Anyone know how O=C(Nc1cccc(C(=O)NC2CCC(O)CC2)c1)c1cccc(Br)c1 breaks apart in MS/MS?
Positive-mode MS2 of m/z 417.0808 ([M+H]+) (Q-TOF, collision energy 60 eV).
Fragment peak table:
big peaks (>30%) | 182.9445
mid-size peaks (5-30%) | 275.9832,257.9724,195.0681,168.0577,167.0783,156.9476,154.9487,81.0706
small peaks (<5%) | 301.9795,255.9722,245.9879,177.0588,79.0543
CCS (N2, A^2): 204.1
